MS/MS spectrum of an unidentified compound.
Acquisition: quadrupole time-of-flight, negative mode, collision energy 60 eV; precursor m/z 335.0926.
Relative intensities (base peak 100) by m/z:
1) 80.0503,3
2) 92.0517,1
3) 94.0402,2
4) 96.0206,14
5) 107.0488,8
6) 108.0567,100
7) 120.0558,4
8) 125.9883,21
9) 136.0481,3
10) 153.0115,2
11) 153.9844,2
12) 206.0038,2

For [M-H]- the neutral molecule weighs 335.0926 + 1.0073 = 336.0999.
Entry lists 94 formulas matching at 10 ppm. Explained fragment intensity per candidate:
C12H18ClFN4O4 -0.5 ppm, 100%
C11H18F2N6S2 -1.1 ppm, 99%
C10H14F2N6O5 +1.5 ppm, 100%
C13H16N6O3S -1.7 ppm, 100%
C15H17ClN4O3 +2.9 ppm, 98%
Fragment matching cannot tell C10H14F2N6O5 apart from C15H17ClN4O3; the correct formula is C15H17ClN4O3 (+2.9 ppm, RDBE 9).
Main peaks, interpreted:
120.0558 C6H6N3-, loss of C9H10ClNO3
108.0567 C5H6N3-, loss of C10H10ClNO3
107.0488 C7H7O-, loss of C8H9ClN4O2
96.0206 C3H2N3O-, loss of C12H14ClNO2
Substructure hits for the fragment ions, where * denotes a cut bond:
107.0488 *c1ccc(OC)c(*)c1
96.0206 *OC(*)c1ncn[nH]1
This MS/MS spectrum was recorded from COc1ccc(C(=O)NCC2CCOC2c2ncn[nH]2)cc1Cl, which has the formula C15H17ClN4O3.
